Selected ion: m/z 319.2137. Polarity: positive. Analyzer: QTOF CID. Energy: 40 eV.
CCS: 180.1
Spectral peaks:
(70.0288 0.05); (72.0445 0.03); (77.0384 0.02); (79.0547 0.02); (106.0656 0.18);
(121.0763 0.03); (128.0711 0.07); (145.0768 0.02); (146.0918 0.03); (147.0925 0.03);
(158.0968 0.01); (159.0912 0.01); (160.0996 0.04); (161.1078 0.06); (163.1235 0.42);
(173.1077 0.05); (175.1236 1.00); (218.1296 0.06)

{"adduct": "[M+H]+", "neutral_mass": "318.2056", "formula": "C17H26N4O2", "precursor_ion": "C17H27N4O2+", "smiles": "Cc1ccc(CNC(=O)N2CCOCC2C)c(N2CCCC2)n1"}
